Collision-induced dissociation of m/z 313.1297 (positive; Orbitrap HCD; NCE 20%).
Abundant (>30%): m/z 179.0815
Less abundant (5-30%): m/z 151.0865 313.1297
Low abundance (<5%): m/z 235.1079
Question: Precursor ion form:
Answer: [M+H]+
Question: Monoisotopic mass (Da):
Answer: 312.1222
Question: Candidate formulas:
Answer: C8H18ClFN8O2 (-0.3 ppm), C16H16N4O3 (+0.6 ppm), C12H20F3N2O2P (+3.1 ppm), C11H16F4N4O2 (+4.8 ppm), C11H25ClN4S2 (+4.8 ppm); 22 CHNOPSFCl formulas within 5 ppm
Question: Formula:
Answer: C16H16N4O3
Question: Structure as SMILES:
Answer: Cn1cccc(C(=O)NCCn2cc(-c3ccco3)cn2)c1=O
